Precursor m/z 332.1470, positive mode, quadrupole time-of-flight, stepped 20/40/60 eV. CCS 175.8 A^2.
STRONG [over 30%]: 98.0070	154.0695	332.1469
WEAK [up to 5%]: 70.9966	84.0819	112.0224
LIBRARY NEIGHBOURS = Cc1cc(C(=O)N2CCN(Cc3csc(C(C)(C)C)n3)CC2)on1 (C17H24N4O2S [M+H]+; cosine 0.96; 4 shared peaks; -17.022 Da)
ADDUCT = [M+H]+
NEUTRAL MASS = 331.1388
FORMULA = C14H25N3O2S2
GROUPS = secondary amine; sulfonamide; piperidine; thiazole
SMILES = CC(C)(C)c1nc(CNC2CCN(S(C)(=O)=O)CC2)cs1
